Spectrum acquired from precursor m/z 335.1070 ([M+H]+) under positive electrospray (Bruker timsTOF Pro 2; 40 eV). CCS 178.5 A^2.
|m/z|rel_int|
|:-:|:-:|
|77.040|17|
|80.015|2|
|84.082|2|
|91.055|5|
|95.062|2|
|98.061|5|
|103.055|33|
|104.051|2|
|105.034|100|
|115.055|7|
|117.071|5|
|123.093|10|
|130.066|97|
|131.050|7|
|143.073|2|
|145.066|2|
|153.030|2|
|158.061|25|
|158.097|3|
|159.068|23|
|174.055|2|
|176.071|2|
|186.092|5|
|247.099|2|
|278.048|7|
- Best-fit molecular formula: C16H18N2O4S
- What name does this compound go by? N-cyclopropyl-2-[(5-phenyl-1,2-oxazol-3-yl)methanesulfonyl]propanamide
- Structure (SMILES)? O=S(=O)(Cc1cc(-c2ccccc2)on1)C(C)C(=O)NC1CC1
